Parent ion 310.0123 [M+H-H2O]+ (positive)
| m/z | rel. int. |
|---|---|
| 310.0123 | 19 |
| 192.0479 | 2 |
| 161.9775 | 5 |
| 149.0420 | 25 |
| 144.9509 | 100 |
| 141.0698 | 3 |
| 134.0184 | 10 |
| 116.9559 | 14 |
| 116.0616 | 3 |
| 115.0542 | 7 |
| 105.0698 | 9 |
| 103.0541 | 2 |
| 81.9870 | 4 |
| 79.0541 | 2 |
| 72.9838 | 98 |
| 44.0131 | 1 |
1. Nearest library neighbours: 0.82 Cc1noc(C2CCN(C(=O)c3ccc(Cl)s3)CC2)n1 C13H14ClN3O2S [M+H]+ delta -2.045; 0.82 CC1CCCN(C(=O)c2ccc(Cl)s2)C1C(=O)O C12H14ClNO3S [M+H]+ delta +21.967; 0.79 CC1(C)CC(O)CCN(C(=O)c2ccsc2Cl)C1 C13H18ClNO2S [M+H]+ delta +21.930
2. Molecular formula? C14H14ClNO2S2
3. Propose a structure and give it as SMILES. c1cc(C(=O)NCC2(O)CCCc3sccc32)sc1Cl
4. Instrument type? Orbitrap ID-X, MSn scans merged into one pseudo-MS2
5. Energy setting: NCE 20/30/40/60 merged
